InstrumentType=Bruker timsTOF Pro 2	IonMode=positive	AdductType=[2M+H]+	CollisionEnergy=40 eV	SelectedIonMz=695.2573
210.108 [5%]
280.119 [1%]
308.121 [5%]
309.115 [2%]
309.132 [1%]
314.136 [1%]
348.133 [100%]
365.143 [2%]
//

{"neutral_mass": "347.1245", "formula": "C18H16F3N3O", "precursor_ion": "C36H33F6N6O2+", "fragments": "210.108 C12H14F2N+", "smiles": "N#Cc1cc(C(=O)N2CCCC(c3cccc(C(F)(F)F)c3)C2)c[nH]1"}
